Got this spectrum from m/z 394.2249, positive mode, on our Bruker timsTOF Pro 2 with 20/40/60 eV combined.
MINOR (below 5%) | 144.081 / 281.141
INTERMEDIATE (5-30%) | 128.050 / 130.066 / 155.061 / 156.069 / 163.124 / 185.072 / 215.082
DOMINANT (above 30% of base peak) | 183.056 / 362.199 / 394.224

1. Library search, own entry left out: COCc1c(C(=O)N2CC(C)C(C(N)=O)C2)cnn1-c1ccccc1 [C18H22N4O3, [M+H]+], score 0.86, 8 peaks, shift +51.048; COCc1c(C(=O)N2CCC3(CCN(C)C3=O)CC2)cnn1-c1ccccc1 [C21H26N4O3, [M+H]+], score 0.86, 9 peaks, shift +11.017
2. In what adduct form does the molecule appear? [M+H]+
3. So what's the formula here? C22H27N5O2
4. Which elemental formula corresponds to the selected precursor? C22H28N5O2+
5. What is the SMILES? n1cc(C(=O)N2CCC(Cc3nccn3C)CC2)c(COC)n1-c1ccccc1
